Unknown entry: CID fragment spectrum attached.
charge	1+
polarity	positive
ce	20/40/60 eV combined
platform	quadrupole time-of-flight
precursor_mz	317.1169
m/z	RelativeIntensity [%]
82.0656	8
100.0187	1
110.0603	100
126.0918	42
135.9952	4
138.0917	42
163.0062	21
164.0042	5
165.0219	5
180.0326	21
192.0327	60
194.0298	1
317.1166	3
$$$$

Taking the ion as [M+H]+, the neutral mass is 317.1169 - 1.0073 = 316.1096 Da.
Of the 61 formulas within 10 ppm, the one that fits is C16H17ClN4O (+1.7 ppm, RDBE 10).
Going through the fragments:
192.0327 C9H7ClN3+, loss of C7H11NO
180.0326 C8H7ClN3+, loss of C8H11NO
165.0219 C8H6ClN2+, loss of C8H12N2O
163.0062 C8H4ClN2+, loss of C8H14N2O
138.0917 C8H12NO+, loss of C8H6ClN3
126.0918 C7H12NO+, loss of C9H6ClN3
110.0603 C6H8NO+, loss of C10H10ClN3
82.0656 C5H8N+, loss of C11H10ClN3O
Annotation: CCc1noc(CC)c1CNc1cnc2cc(Cl)ccc2n1, C16H17ClN4O
